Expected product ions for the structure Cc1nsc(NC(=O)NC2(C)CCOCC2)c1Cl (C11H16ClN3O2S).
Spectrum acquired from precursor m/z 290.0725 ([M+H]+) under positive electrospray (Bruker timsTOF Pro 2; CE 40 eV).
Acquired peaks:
'78.011': 0.04
'107.968': 0.04
'114.025': 0.02
'121.983': 0.12
'148.994': 1.00
'174.974': 0.07
